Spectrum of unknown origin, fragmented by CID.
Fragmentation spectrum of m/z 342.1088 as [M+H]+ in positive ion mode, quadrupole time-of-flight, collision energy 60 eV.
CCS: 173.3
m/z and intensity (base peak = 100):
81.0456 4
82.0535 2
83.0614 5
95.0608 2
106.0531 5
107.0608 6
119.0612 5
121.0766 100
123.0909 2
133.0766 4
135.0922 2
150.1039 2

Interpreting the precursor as [M+H]+ gives M = 342.1088 - 1.0073, i.e. 341.1015 Da.
formula_candidates=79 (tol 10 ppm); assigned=C15H17F2N3O2S; error=+1.7 ppm; rdbe=8
Going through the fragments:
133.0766 C8H9N2+, loss of C7H9F2NO2S
107.0608 C6H7N2+, loss of C9H11F2NO2S
83.0614 C4H7N2+, loss of C11H11F2NO2S
Substructures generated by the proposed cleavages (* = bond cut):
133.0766 *CC1CCn2ccnc2C1
107.0608 *CCn1ccnc1C*
Taken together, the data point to 2,4-difluoro-N-({5H,6H,7H,8H-imidazo[1,2-a]pyridin-7-yl}methyl)-5-methylbenzene-1-sulfonamide (C15H17F2N3O2S; n1ccn2c1CC(CNS(=O)(=O)c1cc(C)c(F)cc1F)CC2).
